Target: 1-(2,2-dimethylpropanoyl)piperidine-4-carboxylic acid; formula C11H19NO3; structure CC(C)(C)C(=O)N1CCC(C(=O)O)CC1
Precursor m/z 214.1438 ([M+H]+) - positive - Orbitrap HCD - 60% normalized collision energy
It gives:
s 30-100%	57.070 [C4H9+]
m 5-30%	41.038 [C3H5+] 84.080 [C5H10N+]
w 0-5%	55.054 [C4H7+] 56.049 [C3H6N+] 112.075 [C6H10NO+]
